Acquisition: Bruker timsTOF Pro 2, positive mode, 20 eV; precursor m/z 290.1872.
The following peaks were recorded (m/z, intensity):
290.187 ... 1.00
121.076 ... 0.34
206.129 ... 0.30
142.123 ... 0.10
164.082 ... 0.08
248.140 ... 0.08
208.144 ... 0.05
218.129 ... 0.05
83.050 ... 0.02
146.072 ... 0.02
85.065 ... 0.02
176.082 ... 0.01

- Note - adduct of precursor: [M+H]+
- Determine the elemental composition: C16H23N3O2
- Structural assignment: CC(C)N(C(=O)c1ccnc(C2CC2)n1)C1CCOCC1
